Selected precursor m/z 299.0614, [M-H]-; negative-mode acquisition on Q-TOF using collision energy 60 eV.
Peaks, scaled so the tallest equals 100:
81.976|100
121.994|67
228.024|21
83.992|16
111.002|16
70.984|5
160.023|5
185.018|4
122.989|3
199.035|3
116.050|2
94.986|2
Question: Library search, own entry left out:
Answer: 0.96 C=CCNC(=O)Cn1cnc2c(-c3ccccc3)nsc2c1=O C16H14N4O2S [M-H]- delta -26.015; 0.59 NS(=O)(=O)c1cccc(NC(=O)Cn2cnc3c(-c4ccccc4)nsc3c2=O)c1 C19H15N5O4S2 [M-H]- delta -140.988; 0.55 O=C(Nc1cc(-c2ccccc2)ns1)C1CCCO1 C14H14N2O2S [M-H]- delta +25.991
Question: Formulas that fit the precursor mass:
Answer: C14H12N4O2S (+1.9 ppm), C9H13ClN8S (+4.8 ppm), C10H20O6S2 (-4.8 ppm), C11H16N4O2S2 (-9.3 ppm), C10H15ClF6O (-9.6 ppm); 54 CHNOPSFCl formulas within 10 ppm
Question: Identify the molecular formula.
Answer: C14H12N4O2S
Question: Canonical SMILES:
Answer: CNC(=O)Cn1cnc2c(-c3ccccc3)nsc2c1=O
